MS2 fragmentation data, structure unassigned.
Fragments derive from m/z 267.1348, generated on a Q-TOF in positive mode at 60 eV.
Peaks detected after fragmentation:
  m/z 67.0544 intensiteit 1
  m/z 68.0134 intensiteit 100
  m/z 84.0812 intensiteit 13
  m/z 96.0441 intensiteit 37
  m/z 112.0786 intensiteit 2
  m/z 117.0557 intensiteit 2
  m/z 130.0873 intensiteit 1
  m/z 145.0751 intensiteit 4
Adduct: [M+H]+
Neutral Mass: 266.1267
Precursor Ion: C13H19N2O4+
Fragments: 96.0441 C5H6NO+, 84.0812 C5H10N+, 68.0134 C3H2NO+
Diagnostic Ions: 84.0812 = tetrahydropyridinium (piperidine type)
Formula: C13H18N2O4
Rdbe: 6
Groups: carboxylic acid; amide; piperidine
Name: 1-(3-ethyl-5-methyl-1,2-oxazole-4-carbonyl)piperidine-4-carboxylic acid
Smiles: CCc1noc(C)c1C(=O)N1CCC(C(=O)O)CC1
